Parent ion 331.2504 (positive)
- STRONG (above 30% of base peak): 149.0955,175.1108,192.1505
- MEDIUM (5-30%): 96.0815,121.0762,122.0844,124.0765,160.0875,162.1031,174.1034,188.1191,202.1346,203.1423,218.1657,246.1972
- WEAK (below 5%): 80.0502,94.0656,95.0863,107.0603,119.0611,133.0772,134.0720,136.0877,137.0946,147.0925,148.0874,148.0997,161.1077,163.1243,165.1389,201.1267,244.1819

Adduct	[M+H]+
Formula	C19H30N4O
Smiles	Cc1nc(N2CCC(N3CCCC3=O)CC2)nc(C)c1CC(C)C
Instrument	Bruker timsTOF Pro 2
Collision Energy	60 eV
